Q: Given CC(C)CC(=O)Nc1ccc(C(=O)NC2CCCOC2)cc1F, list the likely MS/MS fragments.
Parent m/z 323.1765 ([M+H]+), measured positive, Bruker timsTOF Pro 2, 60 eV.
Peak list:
83.030 | 11; 90.034 | 21; 110.041 | 59 <C6H5FN+>; 124.057 | 2 <C7H7FN+>; 137.052 | 2 <C7H6FN2+>; 138.036 | 100 <C7H5FNO+>
CCS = 185.6
